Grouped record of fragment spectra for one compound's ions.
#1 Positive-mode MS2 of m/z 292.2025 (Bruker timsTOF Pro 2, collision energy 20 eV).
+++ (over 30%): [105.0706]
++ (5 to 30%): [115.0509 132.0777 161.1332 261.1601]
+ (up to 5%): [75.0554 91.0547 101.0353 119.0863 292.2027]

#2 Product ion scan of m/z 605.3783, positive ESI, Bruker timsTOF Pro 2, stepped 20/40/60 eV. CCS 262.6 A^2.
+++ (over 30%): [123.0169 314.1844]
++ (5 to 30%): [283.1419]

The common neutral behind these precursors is 291.1952 from 292.2025 as [M+H]+; 291.1945 from 605.3783 as [2M+Na]+.
Formula: C16H25N3O2
Fragments: from the [2M+Na]+ precursor, 314.1844 C16H25N3NaO2+; 283.1419 C15H20N2NaO2+; 123.0169 C3H4N2NaO2+
Smiles: CCC(NCC(=O)NC(=O)NC)C(C)(C)c1ccccc1
Name: 3-methyl-1-{2-[(2-methyl-2-phenylpentan-3-yl)amino]acetyl}urea
